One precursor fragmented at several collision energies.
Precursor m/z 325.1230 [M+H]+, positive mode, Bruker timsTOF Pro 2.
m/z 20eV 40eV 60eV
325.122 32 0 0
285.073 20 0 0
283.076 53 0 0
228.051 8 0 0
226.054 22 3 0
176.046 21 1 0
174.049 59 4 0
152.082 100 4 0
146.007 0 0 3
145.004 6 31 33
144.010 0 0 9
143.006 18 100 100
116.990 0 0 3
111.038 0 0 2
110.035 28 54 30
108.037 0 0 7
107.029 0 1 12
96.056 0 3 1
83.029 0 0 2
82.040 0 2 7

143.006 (C7H5ClF+) becomes the base peak at high energy, while 152.082 (C7H10N3O+) holds that role at low energy.
Question: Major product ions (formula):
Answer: 283.076 C12H13ClFN4O+, 174.049 C8H10ClFN+, 152.082 C7H10N3O+, 143.006 C7H5ClF+, 110.035 C4H4N3O+, 107.029 C7H4F+
Question: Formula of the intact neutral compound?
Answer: C15H18ClFN4O
Question: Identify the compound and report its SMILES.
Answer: CC(C)n1nccc1NC(=O)N(C)Cc1c(F)cccc1Cl
